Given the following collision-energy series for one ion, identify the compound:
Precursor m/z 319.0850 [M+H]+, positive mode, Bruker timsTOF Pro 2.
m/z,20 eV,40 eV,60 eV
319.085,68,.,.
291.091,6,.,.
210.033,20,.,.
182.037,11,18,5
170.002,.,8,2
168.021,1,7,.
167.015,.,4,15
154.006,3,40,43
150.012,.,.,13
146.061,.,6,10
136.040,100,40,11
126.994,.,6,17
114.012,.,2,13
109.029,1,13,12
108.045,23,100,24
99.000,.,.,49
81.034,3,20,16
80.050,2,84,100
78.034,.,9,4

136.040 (C7H6NO2+) dominates at low energy and 80.050 (C5H6N+) at high energy.
Question: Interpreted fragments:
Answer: 182.037 C9H9ClNO+; 154.006 C7H5ClNO+; 150.012 C8H5ClN+; 136.040 C7H6NO2+; 126.994 C6H4ClO+; 114.012 C5H5ClN+; 108.045 C6H6NO+; 99.000 C5H4Cl+
Question: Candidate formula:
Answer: C16H15ClN2O3
Question: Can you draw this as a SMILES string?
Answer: CC1CN(C(=O)c2ocnc2C2CC2)c2cccc(Cl)c2O1
